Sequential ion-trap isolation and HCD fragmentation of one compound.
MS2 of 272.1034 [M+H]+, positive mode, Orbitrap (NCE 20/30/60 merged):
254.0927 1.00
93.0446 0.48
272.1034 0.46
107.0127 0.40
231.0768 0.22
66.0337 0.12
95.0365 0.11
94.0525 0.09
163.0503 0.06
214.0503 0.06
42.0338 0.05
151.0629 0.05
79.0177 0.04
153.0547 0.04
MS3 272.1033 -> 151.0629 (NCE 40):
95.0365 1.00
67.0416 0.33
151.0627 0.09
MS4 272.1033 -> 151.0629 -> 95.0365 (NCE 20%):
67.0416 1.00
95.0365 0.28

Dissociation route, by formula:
C14H14N3O3+ -(C6H5N2O)-> C8H9NO2+ -(C3H4O)-> C5H5NO+
{"formula": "C14H13N3O3", "smiles": "c1(NC(=O)c2ccnc(C)n2)ccc2c(c1)OCCO2"}
